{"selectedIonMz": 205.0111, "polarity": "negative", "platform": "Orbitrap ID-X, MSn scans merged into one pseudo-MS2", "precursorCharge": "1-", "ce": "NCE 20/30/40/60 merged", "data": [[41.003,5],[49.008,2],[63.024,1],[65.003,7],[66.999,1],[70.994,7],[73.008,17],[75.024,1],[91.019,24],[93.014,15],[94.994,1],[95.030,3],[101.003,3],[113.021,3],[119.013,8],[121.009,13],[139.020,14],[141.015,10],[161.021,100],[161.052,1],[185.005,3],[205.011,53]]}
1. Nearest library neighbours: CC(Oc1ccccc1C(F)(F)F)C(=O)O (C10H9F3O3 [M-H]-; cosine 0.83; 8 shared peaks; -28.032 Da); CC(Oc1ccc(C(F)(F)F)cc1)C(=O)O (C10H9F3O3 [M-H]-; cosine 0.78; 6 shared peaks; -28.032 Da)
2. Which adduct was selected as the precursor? [M-H]-
3. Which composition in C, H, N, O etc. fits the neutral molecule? C8H5F3O3
4. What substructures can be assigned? carboxylic acid, phenol, benzene ring, trifluoromethyl
5. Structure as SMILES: O=C(O)c1ccc(C(F)(F)F)c(O)c1
